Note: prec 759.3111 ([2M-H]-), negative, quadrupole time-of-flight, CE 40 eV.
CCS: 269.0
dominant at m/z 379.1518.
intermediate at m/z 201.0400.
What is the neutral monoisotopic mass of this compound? 380.1597. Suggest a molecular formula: C19H20N6O3. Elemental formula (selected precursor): C38H39N12O6-.
